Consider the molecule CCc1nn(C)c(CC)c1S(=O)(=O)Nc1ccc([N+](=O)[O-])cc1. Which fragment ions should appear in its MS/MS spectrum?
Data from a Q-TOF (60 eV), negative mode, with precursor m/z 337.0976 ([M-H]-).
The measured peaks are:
165.046, 3 / 163.033, 8 / 137.036, 100 / 136.028, 9 / 135.020, 5 / 107.038, 34
